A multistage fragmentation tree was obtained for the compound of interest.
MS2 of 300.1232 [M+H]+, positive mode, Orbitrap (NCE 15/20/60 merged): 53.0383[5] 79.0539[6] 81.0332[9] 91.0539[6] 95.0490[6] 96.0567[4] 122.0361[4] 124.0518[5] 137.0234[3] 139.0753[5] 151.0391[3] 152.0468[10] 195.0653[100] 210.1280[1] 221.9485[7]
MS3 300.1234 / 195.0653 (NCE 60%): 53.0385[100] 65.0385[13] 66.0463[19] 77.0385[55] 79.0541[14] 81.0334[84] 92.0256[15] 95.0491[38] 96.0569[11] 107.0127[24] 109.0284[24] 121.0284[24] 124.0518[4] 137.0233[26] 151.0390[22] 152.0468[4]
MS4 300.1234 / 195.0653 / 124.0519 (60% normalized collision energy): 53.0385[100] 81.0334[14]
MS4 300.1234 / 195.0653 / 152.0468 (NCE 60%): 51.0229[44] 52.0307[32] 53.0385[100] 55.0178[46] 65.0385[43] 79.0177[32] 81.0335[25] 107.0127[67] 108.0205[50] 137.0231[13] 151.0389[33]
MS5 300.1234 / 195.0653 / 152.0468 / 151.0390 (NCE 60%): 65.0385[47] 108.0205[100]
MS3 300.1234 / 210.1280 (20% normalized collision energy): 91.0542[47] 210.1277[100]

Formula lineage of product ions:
C17H18NO4+, minus C2H2O4 gives C15H16N+
- Anyone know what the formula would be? C17H17NO4
- Output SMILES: C(=O)(O)CC(NC(=O)OCc1ccccc1)c1ccccc1
